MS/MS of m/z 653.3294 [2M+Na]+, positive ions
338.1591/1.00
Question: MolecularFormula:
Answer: C16H21N5O2
Question: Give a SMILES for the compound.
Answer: c1(Cn2ccc(NC(=O)C3CC(OC)CN3C)n2)ccncc1
Question: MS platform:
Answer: Bruker timsTOF Pro 2
Question: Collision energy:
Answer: 60 eV
Question: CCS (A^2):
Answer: 246.6
